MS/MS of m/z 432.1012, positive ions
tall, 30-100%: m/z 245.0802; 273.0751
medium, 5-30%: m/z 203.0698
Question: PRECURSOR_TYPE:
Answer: [M+H]+
Question: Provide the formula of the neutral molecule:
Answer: C22H19ClFNO5
Question: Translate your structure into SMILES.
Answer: CC(=O)Oc1cc(C)cc2oc(=O)c(CC(=O)NCc3c(F)cccc3Cl)c(C)c12
Question: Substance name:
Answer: 3-{2-[(2-chloro-6-fluorobenzyl)amino]-2-oxoethyl}-4,7-dimethyl-2-oxo-2H-chromen-5-yl acetate
Question: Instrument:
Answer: Orbitrap ID-X
Question: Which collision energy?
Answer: 20% (normalized)
